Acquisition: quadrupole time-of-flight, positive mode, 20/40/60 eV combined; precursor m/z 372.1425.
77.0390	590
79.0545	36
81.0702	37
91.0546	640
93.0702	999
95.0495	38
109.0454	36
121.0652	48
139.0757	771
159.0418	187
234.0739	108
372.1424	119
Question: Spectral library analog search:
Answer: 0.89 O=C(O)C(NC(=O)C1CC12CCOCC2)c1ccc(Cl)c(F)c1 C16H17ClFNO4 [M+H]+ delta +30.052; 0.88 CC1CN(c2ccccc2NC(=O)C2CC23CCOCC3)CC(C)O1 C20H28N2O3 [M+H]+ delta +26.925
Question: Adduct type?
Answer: [M+H]+
Question: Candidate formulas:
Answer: C16H23ClFN5S (+1.5 ppm), C18H20F3NO4 (+2.1 ppm), C10H26N7O2PS2 (+6.8 ppm); 84 CHNOPSFCl formulas within 10 ppm
Question: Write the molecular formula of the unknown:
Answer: C18H20F3NO4
Question: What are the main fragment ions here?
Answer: 159.0418 C8H6F3+; 139.0757 C8H11O2+; 93.0702 C7H9+; 91.0546 C7H7+; 77.0390 C6H5+
Question: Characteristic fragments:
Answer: 91.0546 = benzyl/tropylium, 77.0390 = phenyl
Question: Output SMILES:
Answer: O=C(O)CN(Cc1ccc(C(F)(F)F)cc1)C(=O)C1CC12CCOCC2
Question: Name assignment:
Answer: 2-(1-{6-oxaspiro[2.5]octan-1-yl}-N-{[4-(trifluoromethyl)phenyl]methyl}formamido)acetic acid
